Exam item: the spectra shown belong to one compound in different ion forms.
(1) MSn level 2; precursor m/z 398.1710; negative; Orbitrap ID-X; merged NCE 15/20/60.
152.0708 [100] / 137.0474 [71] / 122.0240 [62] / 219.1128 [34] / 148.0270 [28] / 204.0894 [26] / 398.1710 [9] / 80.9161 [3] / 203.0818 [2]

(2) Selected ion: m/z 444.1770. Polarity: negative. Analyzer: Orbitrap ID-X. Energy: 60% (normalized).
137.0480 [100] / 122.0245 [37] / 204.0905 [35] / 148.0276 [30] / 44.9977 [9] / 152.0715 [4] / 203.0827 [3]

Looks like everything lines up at 399.1783 from 398.1710 as [M-H]-, 399.1788 from 444.1770 as [M+HCOO]- neutral.
{"formula": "C21H25N3O5", "fragments": "from the [M+HCOO]- precursor, 204.0905 C11H12N2O2-, 152.0715 C8H10NO2-, 148.0276 C7H4N2O2-, 137.0480 C7H7NO2-", "smiles": "COc1cccc(NC(=O)Nc2ccc3c(c2)N(C)C(=O)C(C)(C)CO3)c1OC"}
